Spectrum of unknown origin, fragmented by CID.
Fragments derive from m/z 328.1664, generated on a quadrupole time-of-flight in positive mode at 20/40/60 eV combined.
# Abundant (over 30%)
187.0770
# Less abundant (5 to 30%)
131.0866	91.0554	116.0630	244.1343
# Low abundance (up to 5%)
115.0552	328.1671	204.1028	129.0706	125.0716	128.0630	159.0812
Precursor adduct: [M+H]+. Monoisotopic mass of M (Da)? 327.1583. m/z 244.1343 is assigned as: C15H18NO2+. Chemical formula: C18H21N3O3. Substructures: amide; benzene ring; furan. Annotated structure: Cc1noc(C(C)(C)NC(=O)c2oc3c(C)ccc(C)c3c2C)n1.
